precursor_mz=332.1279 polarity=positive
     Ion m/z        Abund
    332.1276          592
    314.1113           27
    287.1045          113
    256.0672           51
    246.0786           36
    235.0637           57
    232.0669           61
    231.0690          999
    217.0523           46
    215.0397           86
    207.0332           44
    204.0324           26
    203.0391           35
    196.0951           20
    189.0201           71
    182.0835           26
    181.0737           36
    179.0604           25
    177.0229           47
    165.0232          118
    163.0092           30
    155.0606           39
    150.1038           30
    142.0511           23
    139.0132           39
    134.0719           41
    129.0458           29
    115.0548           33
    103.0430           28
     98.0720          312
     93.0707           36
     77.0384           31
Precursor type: [M+H]+. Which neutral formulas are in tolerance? C16H18ClN5O (+1.9 ppm), C10H19F2N3O7 (+4.6 ppm), C9H23ClN5O4P (+9.1 ppm); 58 CHNOPSFCl formulas within 10 ppm. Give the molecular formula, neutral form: C16H18ClN5O. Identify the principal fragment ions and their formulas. 287.1045 C15H16ClN4+, 235.0637 C12H12ClN2O+, 231.0690 C13H12ClN2+, 217.0523 C12H10ClN2+, 189.0201 C10H6ClN2+, 177.0229 C9H6ClN2+, 165.0232 C8H6ClN2+, 98.0720 C4H8N3+. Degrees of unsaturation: 10. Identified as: 2-chloro-4-{3-hydroxy-3-[(4-methyl-4H-1,2,4-triazol-3-yl)methyl]piperidin-1-yl}benzonitrile. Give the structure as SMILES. Cn1cnnc1CC1(O)CCCN(c2ccc(C#N)c(Cl)c2)C1. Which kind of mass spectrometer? Bruker timsTOF Pro 2. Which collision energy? stepped 20/40/60 eV. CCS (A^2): 187.5.
